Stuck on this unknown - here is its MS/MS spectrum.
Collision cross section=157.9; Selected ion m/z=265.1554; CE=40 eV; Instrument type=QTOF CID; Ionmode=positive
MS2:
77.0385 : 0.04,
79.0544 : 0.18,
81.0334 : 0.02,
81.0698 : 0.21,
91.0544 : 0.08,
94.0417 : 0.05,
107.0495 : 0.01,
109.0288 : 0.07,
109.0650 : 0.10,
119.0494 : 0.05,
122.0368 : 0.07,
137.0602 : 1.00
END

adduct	[M+H]+
formula	C14H20N2O3
rdbe	6
smiles	CC(=O)NC1CCN(C(=O)c2ccoc2C(C)C)C1
